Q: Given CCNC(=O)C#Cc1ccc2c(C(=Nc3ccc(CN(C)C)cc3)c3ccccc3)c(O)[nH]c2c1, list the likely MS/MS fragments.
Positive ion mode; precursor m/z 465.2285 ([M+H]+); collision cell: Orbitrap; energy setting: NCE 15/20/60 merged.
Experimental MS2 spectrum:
strong (>30%): 420.1708 [C27H22N3O2+] 317.1289 246.0918 104.0496 [C7H6N+]
medium (5-30%): 289.1341 274.0869 272.0713 [C18H10NO2+] 244.0763 [C17H10NO+] 218.0970 [C16H12N+]
weak (<5%): 377.1664 [C26H21N2O+] 349.1343 [C24H17N2O+] 248.0710 247.0971 228.0813 220.0763 [C15H10NO+] 217.0893 193.0892 [C14H11N+]
